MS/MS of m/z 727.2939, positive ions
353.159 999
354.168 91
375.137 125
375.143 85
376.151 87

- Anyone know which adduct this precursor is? [2M+Na]+
- Based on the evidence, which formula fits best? C17H19F3N4O
- RDB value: 9
- MS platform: Bruker timsTOF Pro 2
- Energy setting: 20 eV
- Collision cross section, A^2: 291.3
